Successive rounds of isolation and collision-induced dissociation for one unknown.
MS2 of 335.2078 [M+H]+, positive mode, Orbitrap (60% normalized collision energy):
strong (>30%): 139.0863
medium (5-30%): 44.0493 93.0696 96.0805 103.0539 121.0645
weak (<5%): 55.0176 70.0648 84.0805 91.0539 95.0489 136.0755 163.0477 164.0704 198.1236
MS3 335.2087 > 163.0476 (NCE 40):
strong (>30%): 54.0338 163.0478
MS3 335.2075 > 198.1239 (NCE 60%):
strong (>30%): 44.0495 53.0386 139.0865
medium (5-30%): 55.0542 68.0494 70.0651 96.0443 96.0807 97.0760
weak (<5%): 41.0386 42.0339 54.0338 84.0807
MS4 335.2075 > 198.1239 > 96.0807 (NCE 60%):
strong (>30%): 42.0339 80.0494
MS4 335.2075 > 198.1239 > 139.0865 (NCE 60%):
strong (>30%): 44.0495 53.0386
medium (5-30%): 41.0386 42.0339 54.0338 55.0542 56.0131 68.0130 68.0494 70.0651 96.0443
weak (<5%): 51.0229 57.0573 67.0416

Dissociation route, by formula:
C17H27N4O3+ -(C8H11NO)-> C9H16N3O2+ -(C3H6N2O2)-> C6H10N+
C17H27N4O3+ -(C8H11NO)-> C9H16N3O2+ -(C2H5NO)-> C7H11N2O+
Formula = C17H26N4O3
Smiles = c1ccc(C2CCN(C(=O)NC3CCN(CC(=O)NC)CC3)C2)o1
